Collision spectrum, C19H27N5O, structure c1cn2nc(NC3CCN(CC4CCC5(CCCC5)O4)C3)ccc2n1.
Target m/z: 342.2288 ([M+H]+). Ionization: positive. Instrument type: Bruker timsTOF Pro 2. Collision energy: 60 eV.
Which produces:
(67.055 | 247); (70.065 | 202); (77.039 | 445); (79.054 | 668); (80.049 | 318); (81.070 | 272); (82.065 | 476); (84.081 | 199); (91.054 | 312); (93.057 | 165); (93.070 | 361); (95.085 | 360); (105.046 | 172); (108.081 | 999); (120.055 | 592); (132.055 | 263); (135.068 | 281); (159.067 | 378); (161.082 | 188); (173.082 | 246).
CCS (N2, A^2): 179.3
